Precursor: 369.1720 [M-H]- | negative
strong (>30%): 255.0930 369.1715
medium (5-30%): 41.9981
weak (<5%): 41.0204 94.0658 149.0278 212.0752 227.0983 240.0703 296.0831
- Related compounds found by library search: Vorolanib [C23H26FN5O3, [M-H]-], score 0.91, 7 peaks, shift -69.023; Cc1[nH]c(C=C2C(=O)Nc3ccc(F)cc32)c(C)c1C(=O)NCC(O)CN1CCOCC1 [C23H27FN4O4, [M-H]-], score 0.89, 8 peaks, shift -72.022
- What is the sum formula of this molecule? C20H23FN4O2
- Substructure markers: 41.9981 = cyanate
- What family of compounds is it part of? Organoheterocyclic compounds > Indoles and derivatives > Indolines
- Molecular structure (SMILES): c1(F)ccc2c(c1)C(=Cc1[nH]c(C)c(C(=O)NCCNCC)c1C)C(=O)N2
- Exam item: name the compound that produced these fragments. N-Desethyl Sunitinib
- Which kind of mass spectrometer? Orbitrap ID-X
- CE: stepped or merged NCE 20/45/60
